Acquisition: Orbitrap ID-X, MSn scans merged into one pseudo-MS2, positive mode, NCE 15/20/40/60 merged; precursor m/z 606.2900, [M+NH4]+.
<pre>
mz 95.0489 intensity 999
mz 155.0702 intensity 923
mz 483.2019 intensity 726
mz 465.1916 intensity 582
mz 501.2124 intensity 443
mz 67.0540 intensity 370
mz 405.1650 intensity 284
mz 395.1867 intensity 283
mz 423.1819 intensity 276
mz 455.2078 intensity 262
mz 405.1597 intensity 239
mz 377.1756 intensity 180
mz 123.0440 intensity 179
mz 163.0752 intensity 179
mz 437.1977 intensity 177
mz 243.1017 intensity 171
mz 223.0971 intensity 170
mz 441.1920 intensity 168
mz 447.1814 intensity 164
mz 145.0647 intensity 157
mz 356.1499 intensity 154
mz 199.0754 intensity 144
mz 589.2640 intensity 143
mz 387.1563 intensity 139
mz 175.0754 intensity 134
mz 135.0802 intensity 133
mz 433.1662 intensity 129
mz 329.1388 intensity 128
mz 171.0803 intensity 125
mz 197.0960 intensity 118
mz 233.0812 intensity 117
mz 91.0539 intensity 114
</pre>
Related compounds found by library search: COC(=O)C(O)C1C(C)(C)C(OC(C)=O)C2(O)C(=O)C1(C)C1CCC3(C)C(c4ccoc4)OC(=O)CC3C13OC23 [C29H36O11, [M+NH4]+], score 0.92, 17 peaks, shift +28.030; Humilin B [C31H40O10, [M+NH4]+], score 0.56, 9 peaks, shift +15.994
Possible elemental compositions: C26H41ClN4O9 (-0.1 ppm), C22H45ClF4N4O3S2 (+0.7 ppm), C27H39ClF6N2O3 (+1.4 ppm), C31H40O11 (-1.5 ppm); 269 CHNOPSFCl formulas within 5 ppm
State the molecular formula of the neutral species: C31H40O11
Precursor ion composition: C31H44NO11+
What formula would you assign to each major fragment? 501.2124 C27H33O9+; 483.2019 C27H31O8+; 465.1916 C27H29O7+; 423.1819 C25H27O6+; 395.1867 C24H27O5+; 155.0702 C8H11O3+; 95.0489 C6H7O+; 67.0540 C5H7+
Compound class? Lipids and lipid-like molecules > Prenol lipids > Triterpenoids
Suggested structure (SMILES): COC(=O)C(O)C1C(C)(C)C(OC(=O)C(C)C)C2(O)C(=O)C1(C)C1CCC3(C)C(c4ccoc4)OC(=O)CC3C13OC23
Taxa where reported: Swietenia humilis, Swietenia macrophylla
